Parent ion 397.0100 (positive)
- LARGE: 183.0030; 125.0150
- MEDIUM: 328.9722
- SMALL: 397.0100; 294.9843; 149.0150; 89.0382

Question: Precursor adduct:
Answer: [M+H]+
Question: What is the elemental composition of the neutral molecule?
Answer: C18H15Cl3N2S
Question: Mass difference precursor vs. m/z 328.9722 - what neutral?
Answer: C3H4N2
Question: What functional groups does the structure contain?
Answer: thioether, benzene ring, imidazole, aryl chloride
Question: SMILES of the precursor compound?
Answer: Clc1cc(Cl)ccc1C(Cn1ccnc1)SCc1ccc(Cl)cc1
Question: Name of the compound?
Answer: sulconazole
Question: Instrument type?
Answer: Orbitrap ID-X
Question: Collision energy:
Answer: NCE 15/20/60 merged
